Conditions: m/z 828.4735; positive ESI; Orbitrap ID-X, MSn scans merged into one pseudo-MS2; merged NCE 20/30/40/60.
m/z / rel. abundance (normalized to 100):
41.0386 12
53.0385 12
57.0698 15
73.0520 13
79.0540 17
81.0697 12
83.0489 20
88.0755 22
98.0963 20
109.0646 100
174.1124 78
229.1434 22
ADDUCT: [M+H]+
FORMULA: C42H69NO15
NAME: josamycin
SMILES: COC1C(OC(C)=O)CC(=O)OC(C)CC=CC=CC(O)C(C)CC(CC=O)C1OC1OC(C)C(OC2CC(C)(O)C(OC(=O)CC(C)C)C(C)O2)C(N(C)C)C1O
